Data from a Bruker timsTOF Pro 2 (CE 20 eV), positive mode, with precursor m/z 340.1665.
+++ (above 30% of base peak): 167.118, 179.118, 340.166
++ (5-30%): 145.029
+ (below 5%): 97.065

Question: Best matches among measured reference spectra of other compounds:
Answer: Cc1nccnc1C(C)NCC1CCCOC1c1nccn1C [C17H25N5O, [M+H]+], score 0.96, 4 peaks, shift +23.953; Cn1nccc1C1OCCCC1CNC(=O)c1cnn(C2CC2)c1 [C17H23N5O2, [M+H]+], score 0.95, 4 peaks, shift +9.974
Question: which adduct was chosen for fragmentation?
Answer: [M+H]+
Question: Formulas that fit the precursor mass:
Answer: C19H21N3O3 (+2.7 ppm), C9H19F6N7 (-4.1 ppm), C15H27ClFNO4 (-6.0 ppm), C9H25N9OS2 (-9.2 ppm); 45 CHNOPSFCl formulas within 10 ppm
Question: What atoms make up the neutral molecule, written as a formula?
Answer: C19H21N3O3
Question: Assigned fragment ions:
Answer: 179.118 C10H15N2O+; 167.118 C9H15N2O+; 145.029 C9H5O2+
Question: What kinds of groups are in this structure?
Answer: amide, benzene ring, furan, pyrazole
Question: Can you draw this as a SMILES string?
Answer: c1oc2ccccc2c1C(=O)NCC1CCCOC1c1ccnn1C
